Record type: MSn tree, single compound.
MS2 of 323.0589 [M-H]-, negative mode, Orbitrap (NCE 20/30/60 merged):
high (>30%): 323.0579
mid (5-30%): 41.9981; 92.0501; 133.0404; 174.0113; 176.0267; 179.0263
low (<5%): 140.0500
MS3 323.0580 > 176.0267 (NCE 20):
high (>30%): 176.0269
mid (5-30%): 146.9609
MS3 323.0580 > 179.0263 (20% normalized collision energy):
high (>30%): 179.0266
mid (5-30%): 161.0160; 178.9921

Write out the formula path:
C18H12ClN2O2- -(C8H5NO2)-> C10H7ClN-
1. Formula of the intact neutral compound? C18H13ClN2O2
2. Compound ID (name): CPYPP
3. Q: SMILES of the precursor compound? O=C1NN(c2ccccc2)C(=O)C1=CC=Cc1ccccc1Cl
